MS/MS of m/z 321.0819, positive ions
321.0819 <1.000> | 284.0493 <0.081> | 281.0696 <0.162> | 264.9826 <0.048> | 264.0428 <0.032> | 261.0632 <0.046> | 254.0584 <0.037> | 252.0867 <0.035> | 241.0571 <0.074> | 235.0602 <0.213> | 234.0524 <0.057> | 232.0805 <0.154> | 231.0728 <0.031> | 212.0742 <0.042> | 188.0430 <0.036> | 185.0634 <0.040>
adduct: [M+H]+
formula: C14H10F6N2
precursor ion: C14H11F6N2+
fragments: 284.0493 C14H7F5N+; 281.0696 C14H9F4N2+; 261.0632 C14H8F3N2+; 252.0867 C13H11F3N2+; 235.0602 C13H8F3N+; 234.0524 C13H7F3N+; 232.0805 C13H10F2N2+; 212.0742 C13H9FN2+
class: Biphenyls and derivatives
smiles: Nc1ccc(-c2ccc(N)cc2C(F)(F)F)c(C(F)(F)F)c1
instrument: Orbitrap ID-X, MSn scans merged into one pseudo-MS2
collision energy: NCE 20/40/60 merged
